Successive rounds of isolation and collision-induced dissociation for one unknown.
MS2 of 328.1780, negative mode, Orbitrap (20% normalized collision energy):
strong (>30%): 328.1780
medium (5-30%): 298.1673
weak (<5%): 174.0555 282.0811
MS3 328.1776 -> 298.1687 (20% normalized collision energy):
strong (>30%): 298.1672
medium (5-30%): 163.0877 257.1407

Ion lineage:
C17H22N5O2- -(CH2O)-> C16H20N5O-
{"adduct": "[M-H]-", "formula": "C17H23N5O2", "smiles": "Cc1c(C2OCCC2NC(=O)c2ccnc(N(C)C)c2)cnn1C"}
